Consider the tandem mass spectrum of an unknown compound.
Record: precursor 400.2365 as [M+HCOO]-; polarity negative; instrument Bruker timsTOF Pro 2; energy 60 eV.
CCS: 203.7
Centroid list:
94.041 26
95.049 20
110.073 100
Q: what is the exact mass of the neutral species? 355.2372. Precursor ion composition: C21H30N5O3-. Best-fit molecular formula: C20H29N5O. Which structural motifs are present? amide; tertiary amine; benzene ring; piperidine. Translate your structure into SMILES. C1CCCC(C(=O)NCCn2cnnc2C(C)C)N1Cc1ccccc1.
